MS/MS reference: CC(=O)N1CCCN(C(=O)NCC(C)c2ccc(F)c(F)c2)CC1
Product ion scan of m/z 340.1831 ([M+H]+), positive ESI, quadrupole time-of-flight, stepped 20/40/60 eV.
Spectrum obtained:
mass/charge	I
84.081	0.084
100.076	0.321
101.108	0.272
127.036	0.042
127.087	0.376
143.118	1.000
169.097	0.069
340.183	0.103
CCS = 170.7
